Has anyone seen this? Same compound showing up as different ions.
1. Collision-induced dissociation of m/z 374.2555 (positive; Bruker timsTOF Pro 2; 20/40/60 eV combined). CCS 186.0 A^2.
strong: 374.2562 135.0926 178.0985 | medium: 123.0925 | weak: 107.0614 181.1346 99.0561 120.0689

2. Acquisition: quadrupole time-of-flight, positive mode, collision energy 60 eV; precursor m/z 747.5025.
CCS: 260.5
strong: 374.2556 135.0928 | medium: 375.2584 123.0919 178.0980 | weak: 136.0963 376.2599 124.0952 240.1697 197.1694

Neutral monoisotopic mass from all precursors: 373.2482 from 374.2555 as [M+H]+; 373.2476 from 747.5025 as [2M+H]+.
formula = C20H31N5O2
fragments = from the [2M+H]+ precursor, 374.2556 C20H32N5O2+; 178.0980 C9H12N3O+; 135.0928 C8H11N2+; 123.0919 C7H11N2+
smiles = CC(=O)N1CCN(C(=O)NCc2cnc3n2CCCC3)CC12CCCCC2
name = 1-acetyl-N-({5H,6H,7H,8H-imidazo[1,2-a]pyridin-3-yl}methyl)-1,4-diazaspiro[5.5]undecane-4-carboxamide
